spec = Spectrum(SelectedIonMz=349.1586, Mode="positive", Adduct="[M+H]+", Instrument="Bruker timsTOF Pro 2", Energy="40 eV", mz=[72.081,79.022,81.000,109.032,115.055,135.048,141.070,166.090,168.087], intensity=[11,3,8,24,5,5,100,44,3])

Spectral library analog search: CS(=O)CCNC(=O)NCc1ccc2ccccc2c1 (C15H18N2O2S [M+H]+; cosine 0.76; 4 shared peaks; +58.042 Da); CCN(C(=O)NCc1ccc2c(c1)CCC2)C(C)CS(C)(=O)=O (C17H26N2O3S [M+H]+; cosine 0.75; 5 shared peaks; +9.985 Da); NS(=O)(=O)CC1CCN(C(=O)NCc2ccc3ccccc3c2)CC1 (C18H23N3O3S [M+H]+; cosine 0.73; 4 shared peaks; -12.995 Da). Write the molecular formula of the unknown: C18H24N2O3S. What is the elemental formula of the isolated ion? C18H25N2O3S+. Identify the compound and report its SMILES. CCS(=O)(=O)CC(C)N(C)C(=O)NCc1cccc2ccccc12.
